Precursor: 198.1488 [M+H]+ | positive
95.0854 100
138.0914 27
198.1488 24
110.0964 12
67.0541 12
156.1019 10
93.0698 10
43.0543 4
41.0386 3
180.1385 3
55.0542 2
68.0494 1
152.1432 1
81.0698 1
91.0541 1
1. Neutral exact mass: 197.1416
2. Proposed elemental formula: C11H19NO2
3. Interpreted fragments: 156.1019 C8H14NO2+, 138.0914 C8H12NO+, 110.0964 C7H12N+, 95.0854 C7H11+, 93.0698 C7H9+, 67.0541 C5H7+, 43.0543 C3H7+
4. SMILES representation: CC(C)N1C2CCC1CC(C(=O)O)C2
5. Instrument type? Orbitrap ID-X
6. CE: NCE 45%
